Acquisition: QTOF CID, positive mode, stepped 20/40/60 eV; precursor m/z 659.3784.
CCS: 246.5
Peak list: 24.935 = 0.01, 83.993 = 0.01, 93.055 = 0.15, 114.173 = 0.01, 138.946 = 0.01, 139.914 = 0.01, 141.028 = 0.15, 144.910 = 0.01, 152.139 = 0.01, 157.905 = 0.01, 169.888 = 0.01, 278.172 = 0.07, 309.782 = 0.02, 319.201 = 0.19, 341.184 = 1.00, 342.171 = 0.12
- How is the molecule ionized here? [2M+Na]+
- What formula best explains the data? C18H26N2O3
- Fragment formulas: 341.184 C18H26N2NaO3+
- Elucidated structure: N1(C(=O)NCc2ccc(OCCC)cc2C)CCC12CCOC2
- Compound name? N-[(2-methyl-4-propoxyphenyl)methyl]-6-oxa-1-azaspiro[3.4]octane-1-carboxamide
